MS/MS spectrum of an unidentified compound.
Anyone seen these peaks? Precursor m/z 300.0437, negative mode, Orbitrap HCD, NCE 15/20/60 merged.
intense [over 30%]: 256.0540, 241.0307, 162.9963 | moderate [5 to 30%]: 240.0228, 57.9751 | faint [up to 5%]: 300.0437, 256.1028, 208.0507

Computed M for [M-H]-: 300.0437 + 1.0073 = 301.0510
26 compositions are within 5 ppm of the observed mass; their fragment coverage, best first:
C14H11N3O3S -3.8 ppm, 99%
C9H18Cl2N3O2P -1.3 ppm, 93%
C12H13FNO5P -1.9 ppm, 93%
C13H13ClFNO4 -2.4 ppm, 93%
C8H10F3N3O6 -4.0 ppm, 93%
On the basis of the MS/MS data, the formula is C14H11N3O3S (-3.8 ppm; 11 rings and double bonds).
Main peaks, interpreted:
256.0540 C13H10N3OS-, loss of carbon dioxide (CO2)
240.0228 C12H6N3OS-, loss of C2H4O2
162.9963 C7H3N2OS-, loss of C7H7NO2
Answer: 2-[(6-methoxy-1H-1,3-benzodiazol-2-yl)sulfanyl]pyridine-3-carboxylic acid; C14H11N3O3S; COc1ccc2nc(Sc3ncccc3C(=O)O)[nH]c2c1
